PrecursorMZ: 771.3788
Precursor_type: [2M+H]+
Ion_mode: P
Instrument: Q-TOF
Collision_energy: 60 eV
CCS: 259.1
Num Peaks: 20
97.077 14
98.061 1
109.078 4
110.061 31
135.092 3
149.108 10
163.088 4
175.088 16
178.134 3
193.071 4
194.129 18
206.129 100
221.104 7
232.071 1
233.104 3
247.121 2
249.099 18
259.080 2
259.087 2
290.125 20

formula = C18H23N7O3
smiles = Cc1c(C2C(CNc3c(C#N)c(=O)n(C)c(=O)n3C)CC(=O)N2C)cnn1C
